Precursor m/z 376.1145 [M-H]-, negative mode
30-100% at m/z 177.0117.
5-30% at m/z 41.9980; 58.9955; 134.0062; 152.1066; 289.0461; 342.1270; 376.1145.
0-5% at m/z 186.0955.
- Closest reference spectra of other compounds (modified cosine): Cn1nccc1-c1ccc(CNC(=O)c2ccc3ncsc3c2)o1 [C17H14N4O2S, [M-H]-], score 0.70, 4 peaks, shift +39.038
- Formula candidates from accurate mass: C15H21F2N3O4S (-0.8 ppm), C19H24NO3PS (+0.9 ppm), C16H14F3N7O (+1.5 ppm), C18H23N3O2S2 (-3.7 ppm); 57 CHNOPSFCl formulas within 5 ppm
- what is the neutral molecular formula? C18H23N3O2S2
- Detected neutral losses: C4H9NO (morpholine) to 289.0461
- Enter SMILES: O=C(NCC1(N2CCOCC2)CCSCC1)c1ccc2ncsc2c1
- Which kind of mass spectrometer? Orbitrap ID-X
- Collision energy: NCE 45
